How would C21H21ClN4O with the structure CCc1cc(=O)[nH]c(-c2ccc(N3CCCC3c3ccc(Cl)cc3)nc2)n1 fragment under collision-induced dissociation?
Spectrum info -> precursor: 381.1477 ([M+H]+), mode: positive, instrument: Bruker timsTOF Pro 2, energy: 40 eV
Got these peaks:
|m/z|relative abundance|ion|
|---:|---:|---:|
|125.0158|0.21|C7H6Cl+|
|128.0626|0.09|C10H8+|
|129.0704|0.64|C10H9+|
|130.0782|1.00|C10H10+|
|165.0470|0.92|C10H10Cl+|
|217.1091|0.16|C11H13N4O+|
|229.1090|0.62|C12H13N4O+|
|241.1088|0.24|C13H13N4O+|
|269.1405|0.18|C15H17N4O+|
|284.0956|0.08||
|381.1484|0.36|C21H22ClN4O+|
Collision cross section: 197.2
